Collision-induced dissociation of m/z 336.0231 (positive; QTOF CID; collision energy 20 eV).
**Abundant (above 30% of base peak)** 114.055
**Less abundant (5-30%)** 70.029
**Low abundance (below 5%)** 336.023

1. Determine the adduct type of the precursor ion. [M+H]+
2. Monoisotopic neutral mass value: 335.0157
3. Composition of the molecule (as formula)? C15H14BrNO3
4. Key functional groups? carbamate, benzene ring, morpholine, aryl bromide
5. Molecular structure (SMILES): O=C(Oc1ccc2cc(Br)ccc2c1)N1CCOCC1
